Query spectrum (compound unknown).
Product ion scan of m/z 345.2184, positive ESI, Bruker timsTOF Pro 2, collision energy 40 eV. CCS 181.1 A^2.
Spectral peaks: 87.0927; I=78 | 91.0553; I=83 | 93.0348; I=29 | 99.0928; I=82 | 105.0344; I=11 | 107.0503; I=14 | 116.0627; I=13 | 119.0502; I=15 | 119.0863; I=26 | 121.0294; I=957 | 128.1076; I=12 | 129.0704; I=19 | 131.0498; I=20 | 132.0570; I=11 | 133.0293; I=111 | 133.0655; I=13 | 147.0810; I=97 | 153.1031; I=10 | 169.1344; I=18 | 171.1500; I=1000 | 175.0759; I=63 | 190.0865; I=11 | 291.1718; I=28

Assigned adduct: [M+H]+. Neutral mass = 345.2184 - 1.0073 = 344.2111 Da.
The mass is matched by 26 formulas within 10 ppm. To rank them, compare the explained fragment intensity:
C20H28N2O3 +3.3 ppm, 100%
C13H28N8OS +1.3 ppm, 98%
C15H29ClN6O +5.8 ppm, 93%
C14H29N6O2P +6.3 ppm, 92%
Scoring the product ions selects C20H28N2O3 (mass error +3.3 ppm, RDBE 8).
My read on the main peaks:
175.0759 C11H11O2+, loss of C9H18N2O
171.1500 C9H19N2O+, loss of C11H10O2
147.0810 C10H11O+, loss of C10H18N2O2
133.0293 C8H5O2+, loss of C12H24N2O
121.0294 C7H5O2+, loss of C13H24N2O
99.0928 C5H11N2+, loss of C15H18O3
91.0553 C7H7+, loss of C13H22N2O3
87.0927 C4H11N2+, loss of C16H18O3
Fragment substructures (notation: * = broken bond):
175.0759 *C(=O)c1ccccc1OCC1CC1
171.1500 *N1CCN(C2CCOCC2)CC1
147.0810 *c1ccccc1OCC1CC1
133.0293 *COc1ccccc1C(*)=O
The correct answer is 1-[2-(cyclopropylmethoxy)benzoyl]-4-(oxan-4-yl)piperazine, C20H28N2O3, SMILES O=C(c1ccccc1OCC1CC1)N1CCN(C2CCOCC2)CC1.
